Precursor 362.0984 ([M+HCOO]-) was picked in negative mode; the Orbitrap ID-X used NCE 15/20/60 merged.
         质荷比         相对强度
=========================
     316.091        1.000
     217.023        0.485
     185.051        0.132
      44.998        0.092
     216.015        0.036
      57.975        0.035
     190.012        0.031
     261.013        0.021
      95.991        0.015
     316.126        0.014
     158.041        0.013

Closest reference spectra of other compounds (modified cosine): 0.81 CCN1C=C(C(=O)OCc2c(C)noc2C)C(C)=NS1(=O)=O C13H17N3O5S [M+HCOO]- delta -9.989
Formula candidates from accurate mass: C16H16FN3OS (+1.2 ppm), C21H13F2N (-4.4 ppm), C13H14F3N3O3 (+4.6 ppm), C19H15N3S (+4.8 ppm); 22 CHNOPSFCl formulas within 5 ppm
Predicted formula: C16H16FN3OS
Deduce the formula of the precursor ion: C17H17FN3O3S-
What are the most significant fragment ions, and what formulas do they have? 316.091 C16H15FN3OS-
Structural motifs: amide; benzene ring; imidazole; thiazole; aryl fluoride
Connectivity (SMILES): CC(C)(C)NC(=O)c1csc2nc(-c3ccc(F)cc3)cn12
